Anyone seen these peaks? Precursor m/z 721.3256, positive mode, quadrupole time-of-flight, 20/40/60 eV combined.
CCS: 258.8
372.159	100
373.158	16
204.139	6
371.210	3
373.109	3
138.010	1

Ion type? [2M+Na]+
Enter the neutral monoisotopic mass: 349.1685
Molecular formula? C15H23N7OS
Predicted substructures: amide; tertiary amine; piperidine
What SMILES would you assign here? Cc1nc(C)n(CC2CCCN(CC(=O)Nc3nnc(C)s3)C2)n1
